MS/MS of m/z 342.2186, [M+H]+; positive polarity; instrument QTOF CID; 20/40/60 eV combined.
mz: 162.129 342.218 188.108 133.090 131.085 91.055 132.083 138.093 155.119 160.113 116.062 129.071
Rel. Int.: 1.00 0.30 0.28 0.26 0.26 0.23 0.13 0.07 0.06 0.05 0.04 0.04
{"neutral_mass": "341.2103", "precursor_ion": "C20H28N3O2+", "fragments": "188.108 C12H14NO+; 162.129 C11H16N+; 155.119 C8H15N2O+; 138.093 C8H12NO+; 133.090 C9H11N+; 132.083 C9H10N+; 131.085 C10H11+; 91.055 C7H7+", "formula": "C20H27N3O2", "rdbe": "9", "groups": "urea, benzene ring", "smiles": "Cc1noc(C)c1C(C)CNC(=O)N(C)CC1(c2ccccc2)CC1", "name": "1-[2-(3,5-dimethyl-1,2-oxazol-4-yl)propyl]-3-methyl-3-[(1-phenylcyclopropyl)methyl]urea"}
